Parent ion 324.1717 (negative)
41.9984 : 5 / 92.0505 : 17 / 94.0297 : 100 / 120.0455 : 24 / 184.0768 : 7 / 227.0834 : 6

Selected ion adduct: [M-H]-. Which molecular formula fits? C19H23N3O2. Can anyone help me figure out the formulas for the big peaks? 227.0834 C13H11N2O2-; 120.0455 C7H6NO-; 94.0297 C5H4NO-; 92.0505 C6H6N-; 41.9984 CNO-. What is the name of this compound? N-BENZYL-6-OXO-1-[2-(PYRROLIDIN-1-YL)ETHYL]-1,6-DIHYDROPYRIDINE-3-CARBOXAMIDE. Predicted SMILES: C(=O)(NCc1ccccc1)c1ccc(=O)n(CCN2CCCC2)c1. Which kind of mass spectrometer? Orbitrap ID-X. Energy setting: 60% (normalized).
